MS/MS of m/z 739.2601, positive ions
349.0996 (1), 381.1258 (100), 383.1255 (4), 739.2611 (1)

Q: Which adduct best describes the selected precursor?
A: [2M+Na]+
Q: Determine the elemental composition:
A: C19H22N2O3S
Q: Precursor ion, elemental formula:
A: C38H44N4NaO6S2+
Q: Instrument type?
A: Bruker timsTOF Pro 2
Q: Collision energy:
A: 20/40/60 eV combined
Q: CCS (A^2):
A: 264.9
